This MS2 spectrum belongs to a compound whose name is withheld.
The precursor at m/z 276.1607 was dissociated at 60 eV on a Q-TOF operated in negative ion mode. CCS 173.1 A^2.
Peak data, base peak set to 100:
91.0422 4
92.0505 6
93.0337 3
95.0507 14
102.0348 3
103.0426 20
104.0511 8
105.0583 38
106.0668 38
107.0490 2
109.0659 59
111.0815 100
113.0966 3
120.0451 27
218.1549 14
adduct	[M-H]-
neutral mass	277.1678
precursor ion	C16H22NO3-
fragments	218.1549 C14H20NO-, 120.0451 C7H6NO-, 111.0815 C7H11O-, 109.0659 C7H9O-, 106.0668 C7H8N-, 105.0583 C7H7N-, 103.0426 C7H5N-, 95.0507 C6H7O-
formula	C16H23NO3
rdbe	6
groups	amide, alcohol, benzene ring
smiles	CC1CCCC(OCc2cccc(NC(=O)CO)c2)C1
